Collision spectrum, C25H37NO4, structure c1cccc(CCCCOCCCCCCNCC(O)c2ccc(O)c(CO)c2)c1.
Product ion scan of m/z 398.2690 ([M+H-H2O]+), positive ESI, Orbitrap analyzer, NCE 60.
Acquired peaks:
55.054	0.22 C4H7+
79.054	0.04 C6H7+
91.054	1.00 C7H7+
98.096	0.03 C6H12N+
105.069	0.13 C8H9+
117.069	0.03 C9H9+
121.064	0.08 C8H9O+
131.085	0.03 C10H11+
133.052	0.03 C8H7NO+
133.064	0.15 C9H9O+
135.080	0.09 C9H11O+
147.067	0.03 C9H9NO+
148.075	0.07 C9H10NO+
149.083	0.03 C9H11NO+
230.153	0.03 C15H20NO+
